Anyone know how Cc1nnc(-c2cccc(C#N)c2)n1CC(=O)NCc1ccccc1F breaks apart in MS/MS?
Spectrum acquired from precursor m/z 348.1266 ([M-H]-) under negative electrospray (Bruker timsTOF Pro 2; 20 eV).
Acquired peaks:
102.0353	434	C7H4N-
150.0361	221	C8H5FNO-
182.0621	167
197.0832	999	C11H9N4-
328.1187	169	C19H14N5O-
348.1299	51	C19H15FN5O-
